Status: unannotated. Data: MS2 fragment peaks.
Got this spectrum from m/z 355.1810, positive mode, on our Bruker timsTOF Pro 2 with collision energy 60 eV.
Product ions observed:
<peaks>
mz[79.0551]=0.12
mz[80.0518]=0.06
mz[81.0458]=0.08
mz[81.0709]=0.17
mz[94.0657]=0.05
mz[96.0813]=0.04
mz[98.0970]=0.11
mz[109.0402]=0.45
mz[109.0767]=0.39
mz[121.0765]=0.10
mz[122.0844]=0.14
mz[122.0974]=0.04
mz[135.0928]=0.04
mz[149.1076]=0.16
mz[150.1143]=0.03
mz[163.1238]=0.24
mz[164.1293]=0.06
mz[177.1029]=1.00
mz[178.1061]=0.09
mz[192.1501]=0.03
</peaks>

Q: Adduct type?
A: [M+H]+
Q: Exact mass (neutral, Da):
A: 354.1726
Q: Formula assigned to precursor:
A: C16H27N4O3S+
Q: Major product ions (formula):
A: 177.1029 C10H13N2O+, 149.1076 C9H13N2+, 109.0767 C6H9N2+, 109.0402 C5H5N2O+, 81.0709 C6H9+
Q: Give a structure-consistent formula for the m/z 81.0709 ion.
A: C6H9+
Q: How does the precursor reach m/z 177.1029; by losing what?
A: C6H14N2O2S
Q: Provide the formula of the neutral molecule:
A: C16H26N4O3S
Q: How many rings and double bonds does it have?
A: 6
Q: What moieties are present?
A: amide; sulfonamide; piperidine; pyrazole
Q: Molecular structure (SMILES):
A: NS(=O)(=O)CC1CCCN(C(=O)c2cc(C3CCCC3)nn2C)C1
